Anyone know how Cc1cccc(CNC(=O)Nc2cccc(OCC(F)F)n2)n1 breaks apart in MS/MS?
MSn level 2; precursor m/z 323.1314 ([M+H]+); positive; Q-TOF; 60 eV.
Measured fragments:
mz	height	label
91.030	1.00
106.066	0.92
119.025	0.89
94.030	0.38
108.033	0.33
79.055	0.30
137.035	0.29	C6H5N2O2+
93.021	0.25
136.028	0.25	C6H4N2O2+
77.039	0.22
158.042	0.20	C7H6F2NO+
201.048	0.14	C8H7F2N2O2+
181.041	0.10	C8H6FN2O2+
110.045	0.10
80.037	0.10	C4H4N2+
66.034	0.09	C4H4N+
123.092	0.06
82.053	0.04	C4H6N2+
93.045	0.03	C5H5N2+
65.020	0.03	C2H3F2+
CCS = 168.4
